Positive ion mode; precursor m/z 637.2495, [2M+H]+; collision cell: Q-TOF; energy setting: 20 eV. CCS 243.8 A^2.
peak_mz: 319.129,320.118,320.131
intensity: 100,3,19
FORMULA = C16H18N2O5
PRECURSOR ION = C32H37N4O10+
FRAGMENTS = 319.129 C16H19N2O5+
GROUPS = ester; amide; methoxy; pyridine; furan
SMILES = COC(=O)c1cc(CN(C)C(=O)c2ccc(O)nc2C)oc1C
